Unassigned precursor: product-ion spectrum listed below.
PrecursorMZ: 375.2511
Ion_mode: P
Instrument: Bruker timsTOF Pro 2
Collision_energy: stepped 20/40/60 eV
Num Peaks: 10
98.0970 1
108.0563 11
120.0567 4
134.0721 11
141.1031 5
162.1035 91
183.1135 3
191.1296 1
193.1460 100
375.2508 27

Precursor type [M+H]+; M(neutral) = 375.2511 - 1.0073 = 374.2438 Da.
Mass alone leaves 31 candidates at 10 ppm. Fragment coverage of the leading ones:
C16H31FN6O3 -0.9 ppm, 99%
C19H30N6O2 +2.1 ppm, 100%
C14H28F2N10 -7.5 ppm, 97%
C24H30N4 -8.6 ppm, 97%
C19H35FN2O2S +9.3 ppm, 100%
Rather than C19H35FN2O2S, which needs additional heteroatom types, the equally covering C19H30N6O2 is selected (+2.1 ppm, RDBE 8).
Fragments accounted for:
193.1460 C10H17N4+, loss of C9H14N2O2
162.1035 C9H12N3+, loss of C10H19N3O2
141.1031 C7H13N2O+, loss of C12H18N4O
134.0721 C7H8N3+, loss of C12H23N3O2
120.0567 C6H6N3+, loss of C13H25N3O2
108.0563 C5H6N3+, loss of C14H25N3O2
Identified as 1-[(1-acetylpiperidin-3-yl)methyl]-3-methyl-3-[1-(pyridazin-3-yl)piperidin-3-yl]urea (C19H30N6O2); SMILES: N1(c2cccnn2)CCCC(N(C)C(=O)NCC2CCCN(C(C)=O)C2)C1
